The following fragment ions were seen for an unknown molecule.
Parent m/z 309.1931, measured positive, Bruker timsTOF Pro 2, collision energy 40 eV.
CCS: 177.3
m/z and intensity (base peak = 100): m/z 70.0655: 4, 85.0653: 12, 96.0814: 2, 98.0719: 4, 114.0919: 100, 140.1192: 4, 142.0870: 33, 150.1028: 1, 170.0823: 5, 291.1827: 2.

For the [M+H]+ case the neutral comes to 309.1931 - 1.0073 = 308.1858 Da.
Of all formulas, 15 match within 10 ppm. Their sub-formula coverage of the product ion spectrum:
C12H25FN4O4 -0.5 ppm, 99%
C13H29N2O4P -2.2 ppm, 97%
C15H24N4O3 +3.2 ppm, 100%
C9H25N8O2P +6.5 ppm, 99%
C12H28N4O3S -7.7 ppm, 96%
Scoring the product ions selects C15H24N4O3 (mass error +3.2 ppm, RDBE 6).
Fragment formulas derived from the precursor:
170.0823 C8H12NO3+, loss of C7H13N3
142.0870 C7H12NO2+, loss of C8H13N3O
140.1192 C7H14N3+, loss of C8H11NO3
114.0919 C6H12NO+, loss of C9H13N3O2
98.0719 C4H8N3+, loss of C11H17NO3
85.0653 C5H9O+, loss of C10H16N4O2
70.0655 C4H8N+, loss of C11H17N3O3
The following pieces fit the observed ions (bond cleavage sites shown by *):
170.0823 *C(=O)CN1CCCCC(O)C1=O
142.0870 *CN1CCCCC(O)C1=O
140.1192 *Nc1cc(C)n(C(C)C)n1
98.0719 *Nc1cc(C)n(*)n1
It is 2-(3-hydroxy-2-oxoazepan-1-yl)-N-[5-methyl-1-(propan-2-yl)-1H-pyrazol-3-yl]acetamide, C15H24N4O3; SMILES string Cc1cc(NC(=O)CN2CCCCC(O)C2=O)nn1C(C)C.
